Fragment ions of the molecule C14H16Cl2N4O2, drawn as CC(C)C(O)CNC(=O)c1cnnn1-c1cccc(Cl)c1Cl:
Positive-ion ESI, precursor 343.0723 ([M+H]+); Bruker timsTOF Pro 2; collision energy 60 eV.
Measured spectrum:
peaks = {151.019: 100, 144.961: (85, "C6H3Cl2+"), 108.984: (58, "C6H2Cl+"), 145.969: (55, "C6H4Cl2+"), 123.000: 54, 171.972: 54, 89.039: 43}
